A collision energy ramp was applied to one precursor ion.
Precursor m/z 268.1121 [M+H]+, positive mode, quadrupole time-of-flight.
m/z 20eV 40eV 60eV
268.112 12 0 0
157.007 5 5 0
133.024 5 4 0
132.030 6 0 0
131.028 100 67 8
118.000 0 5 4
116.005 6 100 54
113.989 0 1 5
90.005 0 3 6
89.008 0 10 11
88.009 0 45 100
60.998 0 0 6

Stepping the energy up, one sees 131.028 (C4H7N2OS+) lose its lead to 88.009 (C2H4N2S+).
fragments: 131.028 C4H7N2OS+, 116.005 C3H4N2OS+, 88.009 C2H4N2S+
formula: C12H17N3O2S
smiles: O(C)c1cnc(NC(=O)NCC2CC=CCC2)s1
